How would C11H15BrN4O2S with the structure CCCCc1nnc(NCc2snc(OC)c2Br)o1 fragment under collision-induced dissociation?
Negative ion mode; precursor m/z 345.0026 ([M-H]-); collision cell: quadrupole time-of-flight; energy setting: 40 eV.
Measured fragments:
191.913 100 C4H3BrNOS-
134.891 84
78.919 74 Br-
97.971 25
69.977 4
139.075 3
